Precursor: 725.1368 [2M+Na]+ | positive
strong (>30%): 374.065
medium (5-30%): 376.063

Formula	C14H16F3NO4S
Instrument	Bruker timsTOF Pro 2
Collision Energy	20/40/60 eV combined
Ccs	247.6
